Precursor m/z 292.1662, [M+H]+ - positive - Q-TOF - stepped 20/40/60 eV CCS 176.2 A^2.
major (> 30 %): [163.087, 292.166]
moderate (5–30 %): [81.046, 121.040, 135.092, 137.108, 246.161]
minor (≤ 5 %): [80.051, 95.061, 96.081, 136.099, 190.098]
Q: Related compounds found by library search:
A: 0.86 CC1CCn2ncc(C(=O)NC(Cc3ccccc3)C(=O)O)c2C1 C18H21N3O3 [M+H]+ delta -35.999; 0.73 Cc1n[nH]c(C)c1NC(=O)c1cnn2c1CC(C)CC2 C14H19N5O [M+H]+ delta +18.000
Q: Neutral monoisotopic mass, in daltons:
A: 291.1583
Q: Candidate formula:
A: C15H21N3O3
Q: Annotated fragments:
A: 163.087 C9H11N2O+; 137.108 C8H13N2+; 81.046 C4H5N2+
Q: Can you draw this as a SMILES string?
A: CC1CCn2ncc(C(=O)NC(CC3CC3)C(=O)O)c2C1
